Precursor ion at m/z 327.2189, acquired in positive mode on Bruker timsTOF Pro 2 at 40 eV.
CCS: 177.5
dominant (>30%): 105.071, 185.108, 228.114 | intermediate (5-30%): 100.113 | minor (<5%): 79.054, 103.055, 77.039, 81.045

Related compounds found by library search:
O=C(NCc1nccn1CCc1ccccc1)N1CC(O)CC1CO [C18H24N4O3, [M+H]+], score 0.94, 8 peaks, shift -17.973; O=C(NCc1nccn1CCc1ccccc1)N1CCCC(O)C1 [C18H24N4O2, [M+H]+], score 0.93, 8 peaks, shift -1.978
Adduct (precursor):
[M+H]+
MolecularFormula:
C19H26N4O
Class-specific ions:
77.039 = phenyl
Structure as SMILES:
O=C(NCc1nccn1CCc1ccccc1)N1CCCCCC1
Name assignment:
N-{[1-(2-phenylethyl)-1H-imidazol-2-yl]methyl}azepane-1-carboxamide
